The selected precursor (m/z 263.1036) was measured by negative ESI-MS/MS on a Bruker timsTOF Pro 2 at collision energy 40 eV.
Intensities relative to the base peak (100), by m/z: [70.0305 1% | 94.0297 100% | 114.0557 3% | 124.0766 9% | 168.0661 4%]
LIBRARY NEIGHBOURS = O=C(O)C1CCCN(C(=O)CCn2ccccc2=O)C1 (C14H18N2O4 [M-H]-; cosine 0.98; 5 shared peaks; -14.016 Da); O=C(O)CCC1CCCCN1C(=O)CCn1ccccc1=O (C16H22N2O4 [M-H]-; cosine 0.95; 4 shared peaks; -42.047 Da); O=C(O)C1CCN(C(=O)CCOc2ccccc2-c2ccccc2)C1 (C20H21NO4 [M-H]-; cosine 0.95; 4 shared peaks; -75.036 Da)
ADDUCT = [M-H]-
NEUTRAL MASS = 264.1110
CANDIDATE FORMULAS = C13H16N2O4 (-0.5 ppm), C13H22ClFS (-2.3 ppm), C8H17ClN6O2 (+2.7 ppm), C9H12N8O2 (+9.7 ppm); 18 CHNOPSFCl formulas within 10 ppm
FORMULA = C13H16N2O4
GROUPS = carboxylic acid, amide, pyridine, pyrrolidine
SMILES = O=C(O)C1CCN(C(=O)CCn2ccccc2=O)C1
NAME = 1-[3-(2-oxo-1,2-dihydropyridin-1-yl)propanoyl]pyrrolidine-3-carboxylic acid
